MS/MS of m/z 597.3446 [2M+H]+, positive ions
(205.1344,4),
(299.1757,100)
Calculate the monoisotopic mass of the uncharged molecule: 298.1681. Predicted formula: C18H22N2O2. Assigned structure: CN1C(=O)CC(CNC(=O)C=C2CCC2)C1c1ccccc1. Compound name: 2-cyclobutylidene-N-{[(2R,3S)-1-methyl-5-oxo-2-phenylpyrrolidin-3-yl]methyl}acetamide. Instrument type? Bruker timsTOF Pro 2. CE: 20 eV. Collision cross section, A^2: 253.4.
